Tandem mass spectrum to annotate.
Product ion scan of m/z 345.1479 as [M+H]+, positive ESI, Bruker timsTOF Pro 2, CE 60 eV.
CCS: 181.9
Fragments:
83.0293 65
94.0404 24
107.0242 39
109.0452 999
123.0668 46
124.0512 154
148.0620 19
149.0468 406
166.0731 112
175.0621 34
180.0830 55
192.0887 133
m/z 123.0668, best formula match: C5H7N4+. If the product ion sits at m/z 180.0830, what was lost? C6H7N5O. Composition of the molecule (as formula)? C16H17FN6O2. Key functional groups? amide, aniline nitrogen, benzene ring, pyrazole, pyrimidine, aryl fluoride. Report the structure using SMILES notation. Cn1ncc2c(=O)[nH]c(NCCNC(=O)Cc3ccc(F)cc3)nc21.
